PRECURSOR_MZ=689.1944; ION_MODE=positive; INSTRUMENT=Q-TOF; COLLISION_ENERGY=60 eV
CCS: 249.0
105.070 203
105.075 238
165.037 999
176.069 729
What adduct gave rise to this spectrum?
[2M+H]+
From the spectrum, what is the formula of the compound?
C16H16N4O3S
Formula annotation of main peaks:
105.070 C8H9+
Structure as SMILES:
Cc1ccc(C)c(S(=O)(=O)Nc2cccc(-n3cn[nH]c3=O)c2)c1
